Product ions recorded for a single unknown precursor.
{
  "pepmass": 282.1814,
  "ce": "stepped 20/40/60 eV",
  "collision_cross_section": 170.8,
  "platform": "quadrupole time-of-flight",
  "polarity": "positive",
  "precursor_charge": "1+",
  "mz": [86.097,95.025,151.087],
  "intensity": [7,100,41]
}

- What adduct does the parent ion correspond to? [M+H]+
- Major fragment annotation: 151.087 C8H11N2O+, 95.025 C4H3N2O+, 86.097 C5H12N+
- Give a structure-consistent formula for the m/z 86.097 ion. C5H12N+
- What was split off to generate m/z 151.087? C6H13NO2
- Which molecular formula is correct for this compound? C14H23N3O3
- Which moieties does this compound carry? carboxylic acid, amide, pyrazole
- Putative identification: 2-[(1-tert-butyl-1H-pyrazol-4-yl)formamido]-2-methylpentanoic acid
- Proposed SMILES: CCCC(C)(NC(=O)c1cnn(C(C)(C)C)c1)C(=O)O
